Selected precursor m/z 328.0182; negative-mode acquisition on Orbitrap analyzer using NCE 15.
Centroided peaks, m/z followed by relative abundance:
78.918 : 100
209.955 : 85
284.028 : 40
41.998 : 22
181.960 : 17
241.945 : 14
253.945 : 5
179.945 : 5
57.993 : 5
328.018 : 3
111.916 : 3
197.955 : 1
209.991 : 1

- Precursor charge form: [M-H]-
- Annotated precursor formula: C13H15BrNO4-
- Formula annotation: C13H16BrNO4
- What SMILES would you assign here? CC(C)(C)OC(=O)NC(C(=O)O)c1ccc(Br)cc1
